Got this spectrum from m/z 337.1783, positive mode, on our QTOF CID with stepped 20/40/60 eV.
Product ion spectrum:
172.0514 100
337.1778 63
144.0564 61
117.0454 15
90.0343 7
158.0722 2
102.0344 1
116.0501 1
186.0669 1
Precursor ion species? [M+H]+. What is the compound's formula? C18H20N6O. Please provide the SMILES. Cn1nccc1C1CCCN(C(=O)c2cccc(-c3ncn[nH]3)c2)C1.
